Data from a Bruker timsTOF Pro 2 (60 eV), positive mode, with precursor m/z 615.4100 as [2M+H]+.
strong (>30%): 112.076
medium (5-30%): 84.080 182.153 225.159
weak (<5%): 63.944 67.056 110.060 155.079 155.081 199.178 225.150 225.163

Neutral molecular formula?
C15H25N5O2
Determine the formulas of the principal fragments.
225.159 C12H21N2O2+, 182.153 C11H20NO+, 112.076 C6H10NO+, 84.080 C5H10N+, 67.056 C5H7+
Putative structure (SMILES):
CC(C)C(C)NC(=O)C1CCN(C(=O)Nc2cn[nH]c2)CC1
